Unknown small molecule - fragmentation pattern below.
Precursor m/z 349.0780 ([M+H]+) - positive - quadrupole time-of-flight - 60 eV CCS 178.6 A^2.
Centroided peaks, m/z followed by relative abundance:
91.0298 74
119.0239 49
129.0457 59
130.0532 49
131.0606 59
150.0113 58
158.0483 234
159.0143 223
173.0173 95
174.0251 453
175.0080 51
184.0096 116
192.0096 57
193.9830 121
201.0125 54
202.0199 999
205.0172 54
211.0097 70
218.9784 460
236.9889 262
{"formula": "C17H17ClN2O2S", "groups": "amide; pyridine; thiophene; aryl chloride", "smiles": "O=C(Nc1cccnc1-c1ccc(Cl)s1)C1CCOC1C1CC1"}
